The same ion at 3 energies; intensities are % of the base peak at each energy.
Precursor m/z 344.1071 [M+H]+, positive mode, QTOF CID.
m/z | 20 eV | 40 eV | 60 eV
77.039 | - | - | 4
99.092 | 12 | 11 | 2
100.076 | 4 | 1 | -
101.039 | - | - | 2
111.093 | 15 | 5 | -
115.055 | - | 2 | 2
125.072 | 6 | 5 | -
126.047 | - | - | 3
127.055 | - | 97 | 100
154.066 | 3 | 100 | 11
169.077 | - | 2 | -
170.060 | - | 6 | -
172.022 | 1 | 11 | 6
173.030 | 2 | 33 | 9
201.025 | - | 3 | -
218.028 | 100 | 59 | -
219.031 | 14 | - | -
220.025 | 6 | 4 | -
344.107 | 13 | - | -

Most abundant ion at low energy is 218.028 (C11H8NO2S+); at high energy it is 127.055 (C10H7+).
FRAGMENTS	218.028 C11H8NO2S+, 173.030 C10H7NS+, 172.022 C10H6NS+, 154.066 C11H8N+, 127.055 C10H7+, 111.093 C6H11N2+, 99.092 C5H11N2+
FORMULA	C17H17N3O3S
SMILES	CCCCc1noc(CN2c3cccc4cccc(c34)S2(=O)=O)n1
